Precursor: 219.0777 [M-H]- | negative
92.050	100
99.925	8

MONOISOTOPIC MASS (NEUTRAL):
220.0848
From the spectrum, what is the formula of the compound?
C11H12N2O3
Neutral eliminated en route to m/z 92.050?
C5H5NO3
Substructures:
carboxylic acid; urea; benzene ring
Annotated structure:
O=C(Nc1ccc(C(=O)O)cc1)NC1CC1
Which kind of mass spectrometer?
Orbitrap ID-X
Energy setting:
60% (normalized)
